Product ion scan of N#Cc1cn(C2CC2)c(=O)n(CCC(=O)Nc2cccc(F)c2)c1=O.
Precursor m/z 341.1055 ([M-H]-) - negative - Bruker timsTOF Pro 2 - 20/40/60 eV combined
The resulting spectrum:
296.071 696
244.090 22 C13H11FN3O-
207.059 27
176.046 242 C8H6N3O2-
114.055 999
86.024 32
Ion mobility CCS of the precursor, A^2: 180.3
